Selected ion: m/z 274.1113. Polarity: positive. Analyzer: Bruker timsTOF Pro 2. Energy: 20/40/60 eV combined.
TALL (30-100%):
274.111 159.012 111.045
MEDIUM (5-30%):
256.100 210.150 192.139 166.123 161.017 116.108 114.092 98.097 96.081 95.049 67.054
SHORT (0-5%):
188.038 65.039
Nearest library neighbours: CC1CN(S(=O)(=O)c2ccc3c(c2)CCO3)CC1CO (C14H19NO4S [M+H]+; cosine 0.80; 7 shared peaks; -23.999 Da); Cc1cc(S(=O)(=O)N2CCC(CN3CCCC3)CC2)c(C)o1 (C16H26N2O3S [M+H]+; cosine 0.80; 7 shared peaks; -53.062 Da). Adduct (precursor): [M+H]+. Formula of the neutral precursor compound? C12H19NO4S. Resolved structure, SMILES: c1c(C)oc(C)c1S(=O)(=O)N1CC(C)C(CO)C1.
